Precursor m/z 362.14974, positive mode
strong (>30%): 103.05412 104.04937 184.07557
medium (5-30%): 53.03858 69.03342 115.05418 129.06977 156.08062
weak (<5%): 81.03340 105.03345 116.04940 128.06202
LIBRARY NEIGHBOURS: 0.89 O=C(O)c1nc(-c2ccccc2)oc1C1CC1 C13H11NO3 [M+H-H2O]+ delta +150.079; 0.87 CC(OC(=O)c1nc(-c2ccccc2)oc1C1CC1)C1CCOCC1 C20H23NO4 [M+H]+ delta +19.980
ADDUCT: [M+H]+
NEUTRAL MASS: 361.1426
CANDIDATE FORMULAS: C21H19N3O3 (-0.5 ppm), C11H25F2N5O2S2 (+1.9 ppm), C14H19N9OS (-2.4 ppm), C10H22ClF2N7O3 (-4.5 ppm); 39 CHNOPSFCl formulas within 5 ppm
FORMULA: C21H19N3O3
FRAGMENTS: 184.07557 C12H10NO+, 156.08062 C11H10N+, 104.04937 C7H6N+
SMILES: CNC(=O)c1cccc(NC(=O)c2nc(-c3ccccc3)oc2C2CC2)c1
INSTRUMENT: Orbitrap ID-X
COLLISION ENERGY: 60% (normalized)
